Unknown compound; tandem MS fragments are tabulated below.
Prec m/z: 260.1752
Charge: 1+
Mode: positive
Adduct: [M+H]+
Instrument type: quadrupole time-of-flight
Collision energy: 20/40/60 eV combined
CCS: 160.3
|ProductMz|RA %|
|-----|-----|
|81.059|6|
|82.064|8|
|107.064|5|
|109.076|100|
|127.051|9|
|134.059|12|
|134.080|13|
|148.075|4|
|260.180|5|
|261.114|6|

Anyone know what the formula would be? C15H21N3O. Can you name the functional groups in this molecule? aniline nitrogen; benzene ring; pyrazole. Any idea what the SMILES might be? CCOc1ccccc1N(C)Cc1cn(C)nc1C. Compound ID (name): N-[(1,3-dimethyl-1H-pyrazol-4-yl)methyl]-2-ethoxy-N-methylaniline.
